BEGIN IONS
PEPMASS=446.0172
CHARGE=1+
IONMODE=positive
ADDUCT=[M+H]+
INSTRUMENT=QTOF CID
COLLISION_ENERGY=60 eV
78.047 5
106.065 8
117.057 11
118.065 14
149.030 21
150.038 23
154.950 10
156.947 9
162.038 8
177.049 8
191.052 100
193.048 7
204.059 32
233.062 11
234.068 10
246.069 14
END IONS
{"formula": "C19H16BrN3O3S", "smiles": "CC(=O)Nc1ccc(-c2csc(NC(=O)COc3ccc(Br)cc3)n2)cc1", "name": "2-(4-bromophenoxy)-N-[4-(4-acetamidophenyl)-1,3-thiazol-2-yl]acetamide"}
